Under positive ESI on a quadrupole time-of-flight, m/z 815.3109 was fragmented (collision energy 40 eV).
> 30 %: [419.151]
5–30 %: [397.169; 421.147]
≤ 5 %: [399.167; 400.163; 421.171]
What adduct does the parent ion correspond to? [2M+Na]+. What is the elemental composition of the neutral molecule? C23H25ClN2O2.
